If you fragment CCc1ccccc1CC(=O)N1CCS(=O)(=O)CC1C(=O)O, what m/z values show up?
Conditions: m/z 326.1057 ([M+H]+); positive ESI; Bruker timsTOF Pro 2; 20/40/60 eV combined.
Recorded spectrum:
Mz = [77.0392, 91.0547, 103.0547, 104.0626, 115.0551, 117.0705, 119.0862, 134.0277, 180.0332]
rel = [31, 199, 57, 41, 30, 140, 1000, 66, 98]
